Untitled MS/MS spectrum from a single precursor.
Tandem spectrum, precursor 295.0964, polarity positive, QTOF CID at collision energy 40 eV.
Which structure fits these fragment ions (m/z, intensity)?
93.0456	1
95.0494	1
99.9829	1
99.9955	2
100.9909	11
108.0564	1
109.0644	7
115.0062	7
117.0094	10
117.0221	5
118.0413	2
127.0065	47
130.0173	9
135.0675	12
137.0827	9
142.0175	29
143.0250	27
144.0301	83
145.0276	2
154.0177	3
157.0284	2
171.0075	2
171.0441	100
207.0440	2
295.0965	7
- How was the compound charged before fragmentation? [M+H]+
- what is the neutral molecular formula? C13H15ClN4O2
- Which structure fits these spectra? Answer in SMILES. Cc1ccc(C2CN(c3ncnc(N)c3Cl)CCO2)o1
